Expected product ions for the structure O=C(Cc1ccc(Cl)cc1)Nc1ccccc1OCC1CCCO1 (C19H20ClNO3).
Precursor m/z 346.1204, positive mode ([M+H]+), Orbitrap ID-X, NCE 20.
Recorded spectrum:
194.1172;100 [C11H16NO2+]
85.0645;49 [C5H9O+]
262.0625;17 [C14H13ClNO2+]
346.1176;13
67.0539;8 [C5H7+]
110.0597;6 [C6H8NO+]
43.0177;5 [C2H3O+]
125.0149;5 [C7H6Cl+]
57.0697;4 [C4H9+]
176.1066;3 [C11H14NO+]
328.1093;3 [C19H19ClNO2+]
